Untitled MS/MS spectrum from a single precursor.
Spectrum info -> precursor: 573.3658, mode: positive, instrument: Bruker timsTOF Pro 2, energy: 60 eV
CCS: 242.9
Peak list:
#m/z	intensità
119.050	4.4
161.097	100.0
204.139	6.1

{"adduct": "[2M+H]+", "neutral_mass": "286.1794", "precursor_ion": "C32H45N8O2+", "fragments": "204.139 C13H18NO+; 161.097 C11H13O+; 119.050 C8H7O+", "formula": "C16H22N4O", "rdbe": "8", "groups": "tertiary amine, benzene ring", "smiles": "CN(Cc1cccc2c1OC(C)(C)C2)Cc1nncn1C", "name": "[(2,2-dimethyl-2,3-dihydro-1-benzofuran-7-yl)methyl](methyl)[(4-methyl-4H-1,2,4-triazol-3-yl)methyl]amine"}
